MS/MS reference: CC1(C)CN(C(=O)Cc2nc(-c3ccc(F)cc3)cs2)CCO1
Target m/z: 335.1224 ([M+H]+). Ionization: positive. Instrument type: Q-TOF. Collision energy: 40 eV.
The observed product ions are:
strong (>30%): 116.1075 152.0098 192.0286 220.0237 317.1129
medium (5-30%): 98.0971 263.0654
weak (<5%): 142.0869 219.0389 246.0755 262.0580
